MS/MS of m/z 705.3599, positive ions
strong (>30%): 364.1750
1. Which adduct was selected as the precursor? [2M+Na]+
2. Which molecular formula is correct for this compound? C18H23N5O2
3. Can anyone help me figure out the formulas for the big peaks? 364.1750 C18H23N5NaO2+
4. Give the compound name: 1-benzoyl-N-{[4-(propan-2-yl)-4H-1,2,4-triazol-3-yl]methyl}pyrrolidine-2-carboxamide
5. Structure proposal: CC(C)n1cnnc1CNC(=O)C1CCCN1C(=O)c1ccccc1
6. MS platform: Bruker timsTOF Pro 2
7. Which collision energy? 60 eV
8. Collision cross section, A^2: 262.4
